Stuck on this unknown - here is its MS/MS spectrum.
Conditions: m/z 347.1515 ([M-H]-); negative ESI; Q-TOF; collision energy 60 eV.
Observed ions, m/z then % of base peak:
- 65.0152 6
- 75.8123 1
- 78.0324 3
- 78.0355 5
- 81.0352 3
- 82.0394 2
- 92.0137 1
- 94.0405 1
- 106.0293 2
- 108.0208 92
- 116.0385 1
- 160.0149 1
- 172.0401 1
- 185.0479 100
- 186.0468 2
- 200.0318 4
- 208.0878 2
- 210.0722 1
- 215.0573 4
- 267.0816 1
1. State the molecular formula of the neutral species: C20H20N4O2
2. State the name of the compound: 2-methoxy-N-[1-(1,2,3,4-tetrahydronaphthalen-1-yl)-1H-pyrazol-5-yl]pyridine-3-carboxamide
3. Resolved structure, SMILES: COc1ncccc1C(=O)Nc1ccnn1C1CCCc2ccccc21
